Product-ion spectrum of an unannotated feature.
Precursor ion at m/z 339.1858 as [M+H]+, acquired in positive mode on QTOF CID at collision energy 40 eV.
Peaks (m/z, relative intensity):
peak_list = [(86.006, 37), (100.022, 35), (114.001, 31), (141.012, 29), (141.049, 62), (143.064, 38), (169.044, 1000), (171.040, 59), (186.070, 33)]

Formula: C16H26N4O2S
Groups: amide, aniline nitrogen, thiazole
Smiles: CCNc1nc(C)c(C(=O)NCCNC(=O)CC2CCCC2)s1
